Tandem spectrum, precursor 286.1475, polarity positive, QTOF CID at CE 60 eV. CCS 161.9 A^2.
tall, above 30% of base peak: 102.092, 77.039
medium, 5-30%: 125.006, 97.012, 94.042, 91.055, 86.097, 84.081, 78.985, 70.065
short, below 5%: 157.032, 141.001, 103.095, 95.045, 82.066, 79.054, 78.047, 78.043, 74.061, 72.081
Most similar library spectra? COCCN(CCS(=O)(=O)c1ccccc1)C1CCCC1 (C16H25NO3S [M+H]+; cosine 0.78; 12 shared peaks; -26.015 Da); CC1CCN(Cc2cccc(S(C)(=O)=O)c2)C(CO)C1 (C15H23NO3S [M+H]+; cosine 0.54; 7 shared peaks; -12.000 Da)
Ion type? [M+H]+
Neutral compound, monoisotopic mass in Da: 285.1399
What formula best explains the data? C14H23NO3S
Structure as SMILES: CC(C)N(CCCO)CCS(=O)(=O)c1ccccc1
Structure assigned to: 3-{[2-(benzenesulfonyl)ethyl](propan-2-yl)amino}propan-1-ol
